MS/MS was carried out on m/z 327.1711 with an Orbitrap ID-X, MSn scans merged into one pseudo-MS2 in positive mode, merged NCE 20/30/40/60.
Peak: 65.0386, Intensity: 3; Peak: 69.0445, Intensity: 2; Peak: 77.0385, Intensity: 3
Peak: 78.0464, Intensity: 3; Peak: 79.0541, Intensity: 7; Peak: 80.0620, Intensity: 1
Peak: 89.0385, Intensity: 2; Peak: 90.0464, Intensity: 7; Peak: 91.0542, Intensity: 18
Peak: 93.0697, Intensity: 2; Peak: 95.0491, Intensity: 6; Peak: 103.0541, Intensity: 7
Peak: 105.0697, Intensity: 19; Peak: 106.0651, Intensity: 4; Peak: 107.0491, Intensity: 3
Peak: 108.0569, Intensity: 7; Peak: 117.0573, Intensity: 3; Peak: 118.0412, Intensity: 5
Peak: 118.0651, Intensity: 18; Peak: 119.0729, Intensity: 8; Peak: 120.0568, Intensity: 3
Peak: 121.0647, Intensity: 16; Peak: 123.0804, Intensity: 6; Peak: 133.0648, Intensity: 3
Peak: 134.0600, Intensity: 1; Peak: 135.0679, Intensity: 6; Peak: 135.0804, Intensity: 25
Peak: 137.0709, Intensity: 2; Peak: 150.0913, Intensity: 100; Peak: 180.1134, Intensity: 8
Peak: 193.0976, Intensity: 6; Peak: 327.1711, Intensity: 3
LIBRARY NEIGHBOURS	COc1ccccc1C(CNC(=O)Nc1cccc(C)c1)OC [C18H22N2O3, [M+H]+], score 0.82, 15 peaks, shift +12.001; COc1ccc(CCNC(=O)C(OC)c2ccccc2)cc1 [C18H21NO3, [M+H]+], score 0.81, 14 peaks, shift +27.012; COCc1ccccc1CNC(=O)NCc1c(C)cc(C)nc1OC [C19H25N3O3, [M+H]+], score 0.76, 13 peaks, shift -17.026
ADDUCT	[M+H-H2O]+
CANDIDATE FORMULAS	C20H20N6 (-1.6 ppm), C19H24N2O4 (+2.3 ppm), C9H25FN8O3S (-3.0 ppm), C9H22F2N8O4 (+3.4 ppm); 27 CHNOPSFCl formulas within 5 ppm
FORMULA	C19H24N2O4
PRECURSOR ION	C19H23N2O3+
FRAGMENTS	150.0913 C9H12NO+; 135.0804 C9H11O+; 118.0651 C8H8N+; 105.0697 C8H9+; 91.0542 C7H7+
GROUPS	alcohol, methoxy, urea, benzene ring
SMILES	COc1cccc(C(O)CNC(=O)NC(C)c2cccc(OC)c2)c1
